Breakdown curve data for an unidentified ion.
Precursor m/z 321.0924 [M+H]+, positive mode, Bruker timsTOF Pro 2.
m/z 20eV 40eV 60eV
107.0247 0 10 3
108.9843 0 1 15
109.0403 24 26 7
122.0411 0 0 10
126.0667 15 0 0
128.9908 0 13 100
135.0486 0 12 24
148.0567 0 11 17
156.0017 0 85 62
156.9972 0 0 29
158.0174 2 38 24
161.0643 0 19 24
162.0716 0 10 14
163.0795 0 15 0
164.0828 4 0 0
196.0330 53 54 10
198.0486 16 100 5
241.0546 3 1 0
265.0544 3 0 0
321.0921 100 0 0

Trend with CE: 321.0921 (C15H15ClFN4O+) dominant early, 128.9908 (C6H3ClF+) dominant late.
{"fragments": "198.0486 C10H10ClFN+, 196.0330 C10H8ClFN+, 163.0795 C10H10FN+, 162.0716 C10H9FN+, 161.0643 C10H8FN+, 158.0174 C7H6ClFN+, 156.0017 C7H4ClFN+, 148.0567 C9H7FN+", "formula": "C15H14ClFN4O", "smiles": "O=C(NC1CCN(c2ccc(F)c(Cl)c2)C1)c1ccnnc1"}
